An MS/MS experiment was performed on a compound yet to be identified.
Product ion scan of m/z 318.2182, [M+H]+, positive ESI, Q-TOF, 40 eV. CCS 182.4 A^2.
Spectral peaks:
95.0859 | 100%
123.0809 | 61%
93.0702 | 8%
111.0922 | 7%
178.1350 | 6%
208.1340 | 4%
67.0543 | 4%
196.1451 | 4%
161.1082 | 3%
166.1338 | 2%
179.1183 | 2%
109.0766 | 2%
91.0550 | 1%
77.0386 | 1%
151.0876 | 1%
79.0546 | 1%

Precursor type [M+H]+; M(neutral) = 318.2182 - 1.0073 = 317.2109 Da.
Taking C18H27N3O2 from the 12 candidates at 10 ppm (+1.9 ppm error, RDBE 7).
Diagnostic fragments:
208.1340 C12H18NO2+, loss of C6H10N2
178.1350 C10H16N3+, loss of C8H12O2
123.0809 C8H11O+, loss of C10H17N3O
111.0922 C6H11N2+, loss of C12H17NO2
95.0859 C7H11+, loss of C11H17N3O2
93.0702 C7H9+, loss of C11H19N3O2
67.0543 C5H7+, loss of C13H21N3O2
Proposed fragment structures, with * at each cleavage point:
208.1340 *C1OCCC1NC(=O)C1=CCCCCC1
123.0809 *C(=O)C1=CCCCCC1
111.0922 *c1c(C)nn(C)c1C
95.0859 *C1=CCCCCC1
Pretty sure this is c1(C2OCCC2NC(=O)C2=CCCCCC2)c(C)nn(C)c1C - formula checks out as C18H27N3O2.
